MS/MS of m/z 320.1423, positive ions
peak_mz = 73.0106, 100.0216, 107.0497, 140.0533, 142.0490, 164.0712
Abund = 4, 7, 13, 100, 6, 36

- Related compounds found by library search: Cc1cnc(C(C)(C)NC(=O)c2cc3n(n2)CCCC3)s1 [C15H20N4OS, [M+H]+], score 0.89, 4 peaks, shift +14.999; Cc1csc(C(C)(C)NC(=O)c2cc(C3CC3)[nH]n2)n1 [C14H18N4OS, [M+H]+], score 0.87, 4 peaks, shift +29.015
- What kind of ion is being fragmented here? [M+H]+
- Formula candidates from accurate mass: C16H21N3O2S (-1.3 ppm), C11H16F3N7O (-5.7 ppm), C12H22F4NO2P (+8.1 ppm), C10H23F2N3O4S (-8.5 ppm), C11H18F5N3O2 (+9.7 ppm); 43 CHNOPSFCl formulas within 10 ppm
- Top-ranked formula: C16H21N3O2S
- Identify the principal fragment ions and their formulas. 164.0712 C9H10NO2+; 140.0533 C7H10NS+; 107.0497 C7H7O+; 100.0216 C4H6NS+
- SMILES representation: Cc1csc(C(C)(C)NCc2cccc(OCC(N)=O)c2)n1
- Instrument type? Bruker timsTOF Pro 2
- Energy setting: 40 eV
- CCS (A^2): 166.8
